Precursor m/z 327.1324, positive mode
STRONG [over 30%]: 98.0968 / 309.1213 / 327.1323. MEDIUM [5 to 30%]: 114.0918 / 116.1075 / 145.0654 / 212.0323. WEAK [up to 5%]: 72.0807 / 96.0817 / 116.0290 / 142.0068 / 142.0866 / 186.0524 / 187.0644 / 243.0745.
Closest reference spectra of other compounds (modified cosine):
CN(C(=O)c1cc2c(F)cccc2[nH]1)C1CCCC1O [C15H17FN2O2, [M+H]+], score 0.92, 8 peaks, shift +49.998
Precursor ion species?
[M+H]+
What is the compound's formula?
C16H17F3N2O2
Which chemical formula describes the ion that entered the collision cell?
C16H18F3N2O2+
Structural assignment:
CN(C(=O)c1cc2ccc(C(F)(F)F)cc2[nH]1)C1CCCC1O
Which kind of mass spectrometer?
Bruker timsTOF Pro 2
Collision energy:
20 eV
Collision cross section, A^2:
175.2
